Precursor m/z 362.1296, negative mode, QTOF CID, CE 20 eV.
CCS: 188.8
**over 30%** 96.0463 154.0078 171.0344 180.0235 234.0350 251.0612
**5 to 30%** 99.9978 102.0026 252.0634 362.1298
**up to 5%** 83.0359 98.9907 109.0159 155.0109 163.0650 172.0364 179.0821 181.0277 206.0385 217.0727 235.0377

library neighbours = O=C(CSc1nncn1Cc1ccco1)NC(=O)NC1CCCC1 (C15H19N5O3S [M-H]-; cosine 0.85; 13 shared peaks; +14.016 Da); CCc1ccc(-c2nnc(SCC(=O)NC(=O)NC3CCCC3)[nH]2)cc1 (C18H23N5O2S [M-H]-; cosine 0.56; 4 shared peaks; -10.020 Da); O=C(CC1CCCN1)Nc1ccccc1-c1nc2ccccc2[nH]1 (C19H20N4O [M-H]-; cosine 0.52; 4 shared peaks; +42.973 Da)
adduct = [M-H]-
formula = C16H21N5O3S
fragments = 251.0612 C10H11N4O2S-; 234.0350 C10H8N3O2S-; 180.0235 C7H6N3OS-; 171.0344 C5H7N4OS-; 154.0078 C5H4N3OS-
smiles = n1ncn(Cc2ccco2)c1SC(C)C(=O)NC(=O)NC1CCCC1
